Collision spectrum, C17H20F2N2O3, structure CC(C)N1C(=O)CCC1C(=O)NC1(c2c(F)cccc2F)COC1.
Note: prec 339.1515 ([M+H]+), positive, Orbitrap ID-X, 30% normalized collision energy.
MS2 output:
84.044:37 126.091:72 127.035:8 141.051:16 153.051:8 160.076:5 168.062:5 169.046:15 170.060:47 196.056:9 214.068:100
